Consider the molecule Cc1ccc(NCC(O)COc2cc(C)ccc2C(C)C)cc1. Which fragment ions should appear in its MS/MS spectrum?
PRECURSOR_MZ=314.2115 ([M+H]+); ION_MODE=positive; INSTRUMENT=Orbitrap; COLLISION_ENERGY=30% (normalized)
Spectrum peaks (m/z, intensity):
<mz>314.211 189.127 164.107 163.112 147.080 146.096 131.073 121.065 120.081 119.085 108.081</mz>
<y>25 42 10 7 31 49 3 4 100 3 4</y>
